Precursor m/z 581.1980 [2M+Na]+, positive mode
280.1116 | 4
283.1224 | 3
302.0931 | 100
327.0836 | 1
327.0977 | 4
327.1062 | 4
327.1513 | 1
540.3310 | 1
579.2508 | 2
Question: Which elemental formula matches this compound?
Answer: C13H17N3O2S
Question: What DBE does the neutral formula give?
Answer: 7
Question: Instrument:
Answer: Bruker timsTOF Pro 2
Question: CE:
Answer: 20 eV
Question: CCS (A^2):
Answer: 221.0
